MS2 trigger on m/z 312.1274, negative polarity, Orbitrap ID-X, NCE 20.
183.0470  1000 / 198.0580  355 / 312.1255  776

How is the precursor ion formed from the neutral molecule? [M-H]-
Possible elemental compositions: C15H23NO4S (-0.3 ppm), C13H17F2N5O2 (-1.1 ppm), C12H21F2NO6 (+3.1 ppm), C16H24FNS2 (+4.0 ppm); 17 CHNOPSFCl formulas within 5 ppm
Formula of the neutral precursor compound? C15H23NO4S
Annotated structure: CCCCC(NS(=O)(=O)c1ccc(C(C)C)cc1)C(=O)O
